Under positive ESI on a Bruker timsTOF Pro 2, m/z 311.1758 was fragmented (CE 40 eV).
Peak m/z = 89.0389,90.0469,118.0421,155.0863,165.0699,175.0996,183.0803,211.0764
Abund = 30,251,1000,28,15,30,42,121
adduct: [M+H]+
neutral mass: 310.1681
precursor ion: C19H23N2O2+
fragments: 211.0764 C14H11O2+; 183.0803 C13H11O+; 118.0421 C8H6O+; 90.0469 C7H6+
formula: C19H22N2O2
rdbe: 10
groups: amide; secondary amine; benzene ring
smiles: O=C(c1ccc(COc2ccccc2)cc1)N1CCCNCC1
name: 1-[4-(phenoxymethyl)benzoyl]-1,4-diazepane
